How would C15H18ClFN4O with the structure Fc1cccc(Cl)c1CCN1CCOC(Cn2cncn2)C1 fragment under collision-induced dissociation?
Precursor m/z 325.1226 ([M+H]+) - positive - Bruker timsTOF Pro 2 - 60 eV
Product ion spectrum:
DOMINANT [> 30 %]	101.039 102.047 121.046
INTERMEDIATE [5–30 %]	75.023 108.056 126.067 129.045 137.016 157.022
MINOR [≤ 5 %]	70.040 74.015 95.030 143.006
CCS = 169.2
